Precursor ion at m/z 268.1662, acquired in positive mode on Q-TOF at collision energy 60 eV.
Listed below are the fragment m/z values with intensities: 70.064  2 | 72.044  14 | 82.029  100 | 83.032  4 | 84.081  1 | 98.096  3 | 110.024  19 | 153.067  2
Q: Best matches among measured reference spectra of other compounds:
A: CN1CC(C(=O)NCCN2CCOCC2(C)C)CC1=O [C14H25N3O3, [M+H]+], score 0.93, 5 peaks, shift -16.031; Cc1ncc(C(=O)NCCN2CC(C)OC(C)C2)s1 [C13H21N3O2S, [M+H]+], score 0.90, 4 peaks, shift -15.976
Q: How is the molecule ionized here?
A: [M+H]+
Q: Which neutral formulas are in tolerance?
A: C13H21N3O3 (+2.4 ppm), C11H26NO4P (-3.8 ppm), C11H18FN7 (-6.9 ppm); 10 CHNOPSFCl formulas within 10 ppm
Q: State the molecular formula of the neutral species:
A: C13H21N3O3
Q: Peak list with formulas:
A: 110.024 C5H4NO2+, 82.029 C4H4NO+, 72.044 C3H6NO+
Q: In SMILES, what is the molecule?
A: n1oc(C(=O)NCCN2CC(C)OC(C)C2)cc1C
